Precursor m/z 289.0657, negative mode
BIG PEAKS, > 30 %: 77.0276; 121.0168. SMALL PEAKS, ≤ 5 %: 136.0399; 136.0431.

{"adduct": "[M-H]-", "candidate_formulas": "C14H14N2O3S (+1.6 ppm), C11H21ClF2S2 (-4.0 ppm), C8H16F2N2O5S (-6.3 ppm); 55 CHNOPSFCl formulas within 10 ppm", "formula": "C14H14N2O3S", "fragments": "121.0168 C6H3NO2-, 77.0276 C5H3N-", "smiles": "COC(=O)c1cncc(C(=O)NCCc2ccsc2)c1", "instrument": "Bruker timsTOF Pro 2", "collision_energy": "60 eV", "ccs": "172.3"}
